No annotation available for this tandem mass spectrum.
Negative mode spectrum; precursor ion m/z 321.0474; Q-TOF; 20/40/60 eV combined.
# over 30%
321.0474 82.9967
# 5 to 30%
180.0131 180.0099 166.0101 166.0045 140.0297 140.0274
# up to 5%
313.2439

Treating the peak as [M-H]- leaves a neutral of 321.0474 + 1.0073 = 322.0547 Da.
Formula: C15H15ClN2O2S, +1.2 ppm, RDBE 9 (one of 94 candidates at 10 ppm).
Can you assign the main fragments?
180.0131 C8H6NO2S-, loss of C7H8ClN
166.0045 C8H5ClNO-, loss of C7H9NOS
140.0274 C7H7ClN-, loss of C8H7NO2S
82.9967 C4H3S-, loss of C11H11ClN2O2
Output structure Cc1ccc(NC(=O)C(=O)N(C)Cc2cccs2)cc1Cl, formula C15H15ClN2O2S.
Exact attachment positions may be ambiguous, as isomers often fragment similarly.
